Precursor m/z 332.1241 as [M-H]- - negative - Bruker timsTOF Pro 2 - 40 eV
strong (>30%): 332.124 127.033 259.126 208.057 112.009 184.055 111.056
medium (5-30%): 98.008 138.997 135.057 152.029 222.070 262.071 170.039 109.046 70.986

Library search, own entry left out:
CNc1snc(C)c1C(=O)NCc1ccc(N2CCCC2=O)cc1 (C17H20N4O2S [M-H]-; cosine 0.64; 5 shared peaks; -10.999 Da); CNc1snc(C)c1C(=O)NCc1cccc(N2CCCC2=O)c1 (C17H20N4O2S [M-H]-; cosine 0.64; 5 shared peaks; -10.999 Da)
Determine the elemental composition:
C17H20FN3OS
What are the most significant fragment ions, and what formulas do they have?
184.055 C7H10N3OS-; 127.033 C5H7N2S-; 112.009 C4H4N2S-
Can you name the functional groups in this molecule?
amide; benzene ring; pyrrolidine; aryl fluoride
Connectivity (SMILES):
CNc1snc(C)c1C(=O)N1CCC(Cc2ccc(F)cc2)C1
